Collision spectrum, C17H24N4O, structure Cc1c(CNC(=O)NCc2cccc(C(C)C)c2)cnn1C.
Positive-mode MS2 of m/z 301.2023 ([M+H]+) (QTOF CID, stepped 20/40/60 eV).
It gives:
mz,intensity,formula
109.0765,100,C6H9N2+
97.0767,53,C5H9N2+
301.2031,31,C17H25N4O+
152.0825,15,C7H10N3O+
133.1017,4,C10H13+
